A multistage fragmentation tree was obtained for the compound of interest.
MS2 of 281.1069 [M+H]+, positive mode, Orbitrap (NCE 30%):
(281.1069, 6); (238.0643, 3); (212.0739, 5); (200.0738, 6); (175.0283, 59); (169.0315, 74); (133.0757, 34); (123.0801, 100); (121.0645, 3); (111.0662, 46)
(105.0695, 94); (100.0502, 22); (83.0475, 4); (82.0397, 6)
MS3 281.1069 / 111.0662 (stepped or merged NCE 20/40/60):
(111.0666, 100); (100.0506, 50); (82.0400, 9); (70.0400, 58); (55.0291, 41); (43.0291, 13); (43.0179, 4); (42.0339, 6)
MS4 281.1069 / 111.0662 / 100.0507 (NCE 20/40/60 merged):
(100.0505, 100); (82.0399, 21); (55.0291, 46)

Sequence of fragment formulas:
C12H17N4O2S+, minus C8H10O2S gives C4H7N4+
Formula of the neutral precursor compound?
C12H16N4O2S
What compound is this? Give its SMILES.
Cc1ccc(S(=O)(=O)N(C)Cc2ncn[nH]2)c(C)c1
